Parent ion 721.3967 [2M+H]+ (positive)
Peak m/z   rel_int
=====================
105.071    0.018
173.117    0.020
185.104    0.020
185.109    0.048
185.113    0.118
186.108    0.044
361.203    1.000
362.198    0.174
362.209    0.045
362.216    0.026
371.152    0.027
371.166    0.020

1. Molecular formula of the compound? C22H24N4O
2. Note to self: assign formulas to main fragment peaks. 361.203 C22H25N4O+, 185.109 C12H13N2+
3. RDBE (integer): 13
4. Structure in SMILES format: Cc1cccc(-n2cc(CNc3ccc4c(c3)CCCC(=O)N4)c(C)n2)c1
5. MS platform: Bruker timsTOF Pro 2
6. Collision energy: stepped 20/40/60 eV
7. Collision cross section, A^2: 281.3
